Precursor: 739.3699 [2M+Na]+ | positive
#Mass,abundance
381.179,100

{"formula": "C20H26N2O4", "instrument": "Bruker timsTOF Pro 2", "collision_energy": "40 eV", "ccs": "273.5"}
